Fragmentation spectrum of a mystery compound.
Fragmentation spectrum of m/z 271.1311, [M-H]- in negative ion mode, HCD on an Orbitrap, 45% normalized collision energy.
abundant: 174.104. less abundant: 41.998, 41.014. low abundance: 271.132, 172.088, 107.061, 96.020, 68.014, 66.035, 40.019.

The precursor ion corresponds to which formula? C13H15N6O-
Which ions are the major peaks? 174.104 C10H12N3-, 41.998 CNO-
m/z 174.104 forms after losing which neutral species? C3H3N3O
Chemical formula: C13H16N6O
What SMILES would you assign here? O=c1[nH]nc(CNc2nc(C3CC3)nc3c2CCC3)[nH]1
